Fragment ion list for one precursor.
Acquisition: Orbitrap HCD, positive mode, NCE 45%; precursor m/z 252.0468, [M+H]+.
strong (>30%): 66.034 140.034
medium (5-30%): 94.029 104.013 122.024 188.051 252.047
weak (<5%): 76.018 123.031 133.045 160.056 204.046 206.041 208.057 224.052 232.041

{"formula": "C12H7F2NO3", "smiles": "O=C(O)c1ccnc(Oc2ccc(F)cc2F)c1", "name": "2-(2,4-difluorophenoxy)pyridine-4-carboxylic acid"}
